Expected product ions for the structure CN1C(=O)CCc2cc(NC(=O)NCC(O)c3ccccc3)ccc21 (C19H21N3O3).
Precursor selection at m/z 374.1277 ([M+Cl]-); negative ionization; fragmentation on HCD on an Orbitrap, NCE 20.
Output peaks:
61.988 999
162.055 629
311.114 124
338.151 122
374.127 63
